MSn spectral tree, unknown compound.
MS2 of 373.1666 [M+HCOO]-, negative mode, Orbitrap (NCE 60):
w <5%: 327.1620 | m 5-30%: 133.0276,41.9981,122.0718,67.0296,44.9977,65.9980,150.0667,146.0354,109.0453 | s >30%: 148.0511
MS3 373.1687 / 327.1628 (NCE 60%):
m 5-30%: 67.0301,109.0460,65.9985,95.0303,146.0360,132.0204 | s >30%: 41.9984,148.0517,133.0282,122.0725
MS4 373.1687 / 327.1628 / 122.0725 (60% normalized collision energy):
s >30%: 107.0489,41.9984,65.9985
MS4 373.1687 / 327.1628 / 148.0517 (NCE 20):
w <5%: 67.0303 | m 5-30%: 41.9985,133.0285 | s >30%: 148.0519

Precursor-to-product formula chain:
C19H22FN4O3-, minus CH2O2 gives C18H20FN4O-, minus C12H12FNO gives C6H8N3-
C19H22FN4O3-, minus CH2O2 gives C18H20FN4O-, minus C11H14FN gives C7H6N3O-
Question: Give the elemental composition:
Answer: C18H21FN4O
Question: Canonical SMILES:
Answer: CCc1ncc(NC(=O)N2CCC(Cc3ccc(F)cc3)C2)cn1
